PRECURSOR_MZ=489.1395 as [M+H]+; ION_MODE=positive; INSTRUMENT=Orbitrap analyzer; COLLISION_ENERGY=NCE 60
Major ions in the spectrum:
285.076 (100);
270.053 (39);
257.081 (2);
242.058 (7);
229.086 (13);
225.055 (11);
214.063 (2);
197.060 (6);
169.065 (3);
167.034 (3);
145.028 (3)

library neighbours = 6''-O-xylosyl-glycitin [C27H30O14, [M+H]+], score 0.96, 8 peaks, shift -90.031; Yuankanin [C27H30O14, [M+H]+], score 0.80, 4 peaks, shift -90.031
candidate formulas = C20H26ClF5N2O2S (-0.3 ppm), C24H24O11 (+0.7 ppm), C18H22F6N4O3S (+1.1 ppm), C28H22ClF5 (-1.6 ppm); 226 CHNOPSFCl formulas within 5 ppm
formula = C24H24O11
np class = Shikimates and Phenylpropanoids / Isoflavonoids / Isoflavones
name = 6''-O-ACETYLGLYCITIN
smiles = O=C(C)OCC1OC(Oc2cc3occ(-c4ccc(O)cc4)c(=O)c3cc2OC)C(O)C(O)C1O
reported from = Glycine max
